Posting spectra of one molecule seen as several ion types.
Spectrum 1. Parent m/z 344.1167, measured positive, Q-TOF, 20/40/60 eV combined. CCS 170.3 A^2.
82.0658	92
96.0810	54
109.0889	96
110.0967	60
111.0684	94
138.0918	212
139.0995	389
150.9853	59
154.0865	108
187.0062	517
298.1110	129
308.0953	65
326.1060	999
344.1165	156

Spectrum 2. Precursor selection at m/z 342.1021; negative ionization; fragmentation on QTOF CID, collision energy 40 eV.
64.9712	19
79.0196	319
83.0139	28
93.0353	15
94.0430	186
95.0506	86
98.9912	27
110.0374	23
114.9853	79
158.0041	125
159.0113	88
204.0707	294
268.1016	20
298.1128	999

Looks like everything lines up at 343.1094 from 344.1167 as [M+H]+; 343.1094 from 342.1021 as [M-H]- neutral.
{"formula": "C15H21NO6S", "fragments": "from the [M+H]+ precursor, 326.1060 C15H20NO5S+; 298.1110 C14H20NO4S+; 187.0062 C7H7O4S+; 139.0995 C8H13NO+; 138.0918 C8H12NO+", "smiles": "Cc1oc(C)c(S(=O)(=O)N2CCCC3(CCOC3)C2)c1C(=O)O", "name": "2,5-dimethyl-4-{2-oxa-7-azaspiro[4.5]decane-7-sulfonyl}furan-3-carboxylic acid"}
